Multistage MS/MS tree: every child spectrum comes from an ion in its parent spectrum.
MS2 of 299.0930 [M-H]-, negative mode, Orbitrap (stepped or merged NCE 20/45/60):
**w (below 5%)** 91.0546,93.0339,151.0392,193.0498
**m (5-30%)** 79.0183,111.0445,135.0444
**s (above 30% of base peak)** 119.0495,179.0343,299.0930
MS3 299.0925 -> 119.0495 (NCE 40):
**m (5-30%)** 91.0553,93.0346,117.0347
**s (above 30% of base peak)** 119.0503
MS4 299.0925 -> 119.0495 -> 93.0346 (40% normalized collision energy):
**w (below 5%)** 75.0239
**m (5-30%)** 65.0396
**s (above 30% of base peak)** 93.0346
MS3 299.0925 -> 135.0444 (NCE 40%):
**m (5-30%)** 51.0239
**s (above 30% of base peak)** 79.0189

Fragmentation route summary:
C17H15O5- -(C9H8O4)-> C8H7O- -(C2H2)-> C6H5O-
C17H15O5- -(C9H8O3)-> C8H7O2-
Question: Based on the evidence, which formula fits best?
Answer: C17H16O5
Question: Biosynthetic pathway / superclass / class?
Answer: Shikimates and Phenylpropanoids; Flavonoids
Question: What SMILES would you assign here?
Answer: Cc1c(O)c(C)c2c(c1O)C(=O)CC(c1ccc(O)cc1)O2
Question: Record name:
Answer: Farrerol
Question: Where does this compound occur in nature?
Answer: Rhododendron dauricum, Rhododendron farrerae and 3 more
